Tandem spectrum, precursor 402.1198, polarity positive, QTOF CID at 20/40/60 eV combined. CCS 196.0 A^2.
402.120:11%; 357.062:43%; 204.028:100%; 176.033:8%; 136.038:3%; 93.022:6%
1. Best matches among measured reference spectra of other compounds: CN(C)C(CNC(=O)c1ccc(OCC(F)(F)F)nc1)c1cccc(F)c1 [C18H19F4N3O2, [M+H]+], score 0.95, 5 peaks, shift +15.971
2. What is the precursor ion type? [M+H]+
3. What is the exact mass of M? 401.1118
4. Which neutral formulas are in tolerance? C10H21Cl2F4N7O (+1.1 ppm), C18H19ClF3N3O2 (+1.8 ppm), C12H20N9O3PS (-5.5 ppm); 161 CHNOPSFCl formulas within 10 ppm
5. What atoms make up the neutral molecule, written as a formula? C18H19ClF3N3O2
6. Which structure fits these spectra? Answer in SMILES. CN(C)C(CNC(=O)c1ccc(OCC(F)(F)F)nc1)c1ccccc1Cl
